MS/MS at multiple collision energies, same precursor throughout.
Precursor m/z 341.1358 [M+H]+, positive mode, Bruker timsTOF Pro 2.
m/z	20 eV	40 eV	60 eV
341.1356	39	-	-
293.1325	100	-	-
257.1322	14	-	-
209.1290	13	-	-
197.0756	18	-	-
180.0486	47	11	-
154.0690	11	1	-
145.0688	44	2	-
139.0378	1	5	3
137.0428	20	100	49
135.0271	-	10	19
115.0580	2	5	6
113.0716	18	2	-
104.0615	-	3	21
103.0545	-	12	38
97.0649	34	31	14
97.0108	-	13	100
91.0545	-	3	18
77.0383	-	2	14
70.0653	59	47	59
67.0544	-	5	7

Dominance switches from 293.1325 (C15H21N2O2S+) to 97.0108 (C5H5S+) across the collision energy range.
Major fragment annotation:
293.1325 C15H21N2O2S+; 257.1322 C12H21N2O2S+; 209.1290 C11H17N2O2+; 197.0756 C9H13N2OS+; 180.0486 C9H10NOS+; 154.0690 C8H12NS+; 145.0688 C7H13OS+; 137.0428 C8H9S+
What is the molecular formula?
C16H24N2O2S2
Canonical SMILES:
CSC1(CNC(=O)N2CCCC2c2cccs2)CCOCC1
